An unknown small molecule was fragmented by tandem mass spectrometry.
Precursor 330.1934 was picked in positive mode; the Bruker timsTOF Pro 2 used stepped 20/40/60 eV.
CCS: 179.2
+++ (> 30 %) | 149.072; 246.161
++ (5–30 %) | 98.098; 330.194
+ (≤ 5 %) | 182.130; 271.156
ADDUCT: [M+H]+
FORMULA: C17H23N5O2
SMILES: Cc1nc(C2CCCCCN2C(=O)c2[nH]nc3c2CCCC3)no1
